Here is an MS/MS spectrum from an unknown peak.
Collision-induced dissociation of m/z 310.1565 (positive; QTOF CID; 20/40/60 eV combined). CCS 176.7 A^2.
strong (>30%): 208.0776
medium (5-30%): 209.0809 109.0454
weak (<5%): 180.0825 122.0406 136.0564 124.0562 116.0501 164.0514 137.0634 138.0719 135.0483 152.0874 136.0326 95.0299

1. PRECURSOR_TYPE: [M+H]+
2. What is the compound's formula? C15H20FN3O3
3. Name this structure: N-(2-{[3-fluoro-4-(morpholin-4-yl)phenyl]formamido}ethyl)acetamide
4. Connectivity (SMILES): CC(=O)NCCNC(=O)c1ccc(N2CCOCC2)c(F)c1
